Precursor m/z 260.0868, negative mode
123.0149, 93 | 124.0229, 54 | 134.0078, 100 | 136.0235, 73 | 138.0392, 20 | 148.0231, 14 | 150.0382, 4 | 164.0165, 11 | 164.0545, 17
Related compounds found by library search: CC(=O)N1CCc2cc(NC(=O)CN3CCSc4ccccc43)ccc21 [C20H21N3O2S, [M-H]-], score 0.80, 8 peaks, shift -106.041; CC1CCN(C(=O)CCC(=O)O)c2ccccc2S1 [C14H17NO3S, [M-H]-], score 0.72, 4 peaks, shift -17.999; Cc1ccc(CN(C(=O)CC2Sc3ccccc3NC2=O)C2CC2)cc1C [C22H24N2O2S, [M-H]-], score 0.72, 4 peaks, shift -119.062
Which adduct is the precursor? [M-H]-
Candidate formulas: C13H15N3OS (+1.9 ppm), C12H20ClNOS (-5.1 ppm), C10H13F2N3O3 (+6.0 ppm); 23 CHNOPSFCl formulas within 10 ppm
Deduce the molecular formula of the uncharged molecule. C13H15N3OS
State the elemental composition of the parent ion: C13H14N3OS-
Structure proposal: c1cccc2c1SCCN2CC(=O)NCCC#N
Which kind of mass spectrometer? Bruker timsTOF Pro 2
Which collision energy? 40 eV
CCS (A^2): 156.8
